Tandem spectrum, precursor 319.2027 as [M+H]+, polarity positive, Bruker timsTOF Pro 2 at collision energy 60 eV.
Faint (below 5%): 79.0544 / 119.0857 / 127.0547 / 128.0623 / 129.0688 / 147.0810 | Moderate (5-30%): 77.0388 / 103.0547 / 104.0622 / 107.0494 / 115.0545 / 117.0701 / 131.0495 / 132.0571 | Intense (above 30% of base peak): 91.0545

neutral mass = 318.1943
formula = C18H26N2O3
fragments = 115.0545 C9H7+; 107.0494 C7H7O+; 91.0545 C7H7+
smiles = COc1ccccc1C1(C(=O)N2CCN(CC(C)O)CC2)CC1
name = 1-{4-[1-(2-methoxyphenyl)cyclopropanecarbonyl]piperazin-1-yl}propan-2-ol
